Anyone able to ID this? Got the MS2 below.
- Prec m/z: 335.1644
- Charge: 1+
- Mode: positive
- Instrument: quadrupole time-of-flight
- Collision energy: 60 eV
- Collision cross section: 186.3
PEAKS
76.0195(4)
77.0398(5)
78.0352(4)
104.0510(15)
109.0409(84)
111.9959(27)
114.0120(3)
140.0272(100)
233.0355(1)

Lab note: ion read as [M+H]+, so M = 335.1644 - 1.0073 = 334.1571 Da.
Mass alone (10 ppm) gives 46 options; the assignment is C17H23ClN4O, error +3.2 ppm, RDBE 8.
With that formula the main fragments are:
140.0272 C7H7ClN+, loss of C10H17N3O
111.9959 C5H3ClN+, loss of C12H21N3O
104.0510 C7H6N+, loss of C10H18ClN3O
78.0352 C5H4N+, loss of C12H20ClN3O
76.0195 C5H2N+, loss of C12H22ClN3O
Parts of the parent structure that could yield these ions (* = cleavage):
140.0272 *C(C)c1ccc(Cl)cn1
111.9959 *c1ccc(Cl)cn1
104.0510 *c1ccc(C(*)C)nc1
78.0352 *c1ccc(*)nc1
Output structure CCC(CC)n1nc(C)cc1C(=O)NC(C)c1ccc(Cl)cn1, formula C17H23ClN4O.
Because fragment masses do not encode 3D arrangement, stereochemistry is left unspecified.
